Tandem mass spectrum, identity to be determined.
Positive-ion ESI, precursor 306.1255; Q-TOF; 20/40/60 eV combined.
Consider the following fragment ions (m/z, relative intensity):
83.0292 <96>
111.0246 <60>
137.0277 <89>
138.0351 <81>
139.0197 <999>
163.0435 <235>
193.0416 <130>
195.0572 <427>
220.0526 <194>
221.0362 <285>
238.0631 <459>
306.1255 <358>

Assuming [M+H]+, what neutral mass results? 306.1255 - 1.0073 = 305.1182 Da.
Formula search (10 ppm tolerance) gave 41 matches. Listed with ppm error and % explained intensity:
C8H16FN9OS -0.1 ppm, 100%
C15H16FN3O3 +2.1 ppm, 100%
C11H15N9S +3.6 ppm, 97%
C10H17ClFN7O +4.9 ppm, 100%
C18H15N3O2 +5.9 ppm, 97%
Tie-break: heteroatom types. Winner C15H16FN3O3 (+2.1 ppm, RDBE 9); runner-up C8H16FN9OS needs more element kinds.
Diagnostic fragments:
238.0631 C10H9FN3O3+, loss of C5H8
221.0362 C10H6FN2O3+, loss of C5H11N
220.0526 C10H7FN3O2+, loss of C5H10O
195.0572 C9H8FN2O2+, loss of C6H9NO
193.0416 C9H6FN2O2+, loss of C6H11NO
111.0246 C6H4FO+, loss of C9H13N3O2
83.0292 C5H4F+, loss of C10H13N3O3
Here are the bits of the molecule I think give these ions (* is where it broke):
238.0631 *NC(=O)Cc1noc(-c2ccc(O)cc2F)n1
221.0362 *C(=O)Cc1noc(-c2ccc(O)cc2F)n1
220.0526 *NC(=O)Cc1noc(-c2ccc(*)cc2F)n1
195.0572 *Cc1noc(-c2ccc(O)cc2F)n1
The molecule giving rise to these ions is O=C(Cc1noc(-c2ccc(O)cc2F)n1)NC1CCCC1 (C15H16FN3O3).
